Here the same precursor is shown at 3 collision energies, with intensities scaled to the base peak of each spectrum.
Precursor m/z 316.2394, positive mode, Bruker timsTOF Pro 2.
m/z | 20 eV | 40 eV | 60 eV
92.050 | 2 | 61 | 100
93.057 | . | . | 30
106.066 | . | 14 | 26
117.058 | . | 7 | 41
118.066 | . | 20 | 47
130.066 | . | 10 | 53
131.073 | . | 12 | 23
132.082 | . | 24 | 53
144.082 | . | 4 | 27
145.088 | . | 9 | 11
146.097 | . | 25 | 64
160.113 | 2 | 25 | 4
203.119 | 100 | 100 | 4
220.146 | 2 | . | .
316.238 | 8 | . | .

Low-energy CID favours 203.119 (C12H15N2O+), whereas high-energy CID favours 92.050 (C6H6N+).
Ion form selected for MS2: [M+H]+
Formula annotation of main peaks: 203.119 C12H15N2O+; 160.113 C11H14N+; 146.097 C10H12N+; 144.082 C10H10N+; 132.082 C9H10N+; 130.066 C9H8N+; 118.066 C8H8N+; 117.058 C8H7N+
Q: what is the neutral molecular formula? C19H29N3O
SMILES: CC(C)CC1CC1NC(=O)N1CCC(Cc2cccnc2)CC1
